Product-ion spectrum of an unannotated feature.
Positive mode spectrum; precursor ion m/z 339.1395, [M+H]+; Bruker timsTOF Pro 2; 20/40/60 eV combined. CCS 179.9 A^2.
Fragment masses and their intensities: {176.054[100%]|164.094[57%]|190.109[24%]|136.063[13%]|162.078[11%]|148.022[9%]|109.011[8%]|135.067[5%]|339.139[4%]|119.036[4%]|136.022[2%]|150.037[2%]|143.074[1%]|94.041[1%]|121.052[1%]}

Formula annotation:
C17H18N6S
Structural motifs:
aniline nitrogen, benzene ring, imidazole, thiazole, pyrimidine
Proposed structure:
CCn1cnc2c(NC(C)Cc3nc4ccccc4s3)ncnc21
